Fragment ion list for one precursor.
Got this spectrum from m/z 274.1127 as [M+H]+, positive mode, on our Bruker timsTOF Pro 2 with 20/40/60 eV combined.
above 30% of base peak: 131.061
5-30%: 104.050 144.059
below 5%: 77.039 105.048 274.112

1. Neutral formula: C13H15N5S
2. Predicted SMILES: CC(C)c1nsc(NCc2ccc3[nH]cnc3c2)n1
